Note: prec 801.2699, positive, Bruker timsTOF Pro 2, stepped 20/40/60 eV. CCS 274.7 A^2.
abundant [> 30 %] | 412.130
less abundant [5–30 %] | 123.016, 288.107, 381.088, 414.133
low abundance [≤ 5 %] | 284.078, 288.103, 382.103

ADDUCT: [2M+Na]+
FORMULA: C19H23N3O4S
FRAGMENTS: 412.130 C19H23N3NaO4S+, 123.016 C3H4N2NaO2+
GROUPS: amide; imide; methoxy; tertiary amine; urea; benzene ring; thiophene
SMILES: CNC(=O)NC(=O)CN1CCc2cc(OC)c(OC)cc2C1c1cccs1
